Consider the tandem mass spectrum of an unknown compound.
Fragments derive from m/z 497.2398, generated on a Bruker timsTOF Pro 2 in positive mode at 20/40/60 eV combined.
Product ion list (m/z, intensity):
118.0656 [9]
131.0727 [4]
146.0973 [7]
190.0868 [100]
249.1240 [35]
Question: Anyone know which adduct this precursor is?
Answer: [2M+H]+
Question: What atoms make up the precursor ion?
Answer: C26H33N4O6+
Question: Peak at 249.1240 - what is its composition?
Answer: C13H17N2O3+
Question: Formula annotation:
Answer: C13H16N2O3
Question: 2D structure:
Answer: CC(=O)NC(C)c1cccc(N2CCOC2=O)c1
